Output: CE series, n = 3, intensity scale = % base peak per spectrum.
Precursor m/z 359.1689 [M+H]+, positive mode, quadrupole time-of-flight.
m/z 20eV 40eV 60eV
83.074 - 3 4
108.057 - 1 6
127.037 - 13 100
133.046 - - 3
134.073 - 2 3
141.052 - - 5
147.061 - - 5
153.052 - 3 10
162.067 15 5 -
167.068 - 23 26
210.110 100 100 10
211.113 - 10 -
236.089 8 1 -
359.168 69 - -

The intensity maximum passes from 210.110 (C12H14F2N+) at low energy to 127.037 (C7H5F2+) at high energy.
{"fragments": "210.110 C12H14F2N+, 167.068 C10H9F2+, 162.067 C8H8N3O+, 153.052 C9H7F2+, 127.037 C7H5F2+", "formula": "C19H20F2N4O", "smiles": "Cn1cc(-c2cc(CN3CCCC(c4cc(F)ccc4F)C3)on2)cn1", "name": "3-(2,5-difluorophenyl)-1-{[3-(1-methyl-1H-pyrazol-4-yl)-1,2-oxazol-5-yl]methyl}piperidine"}
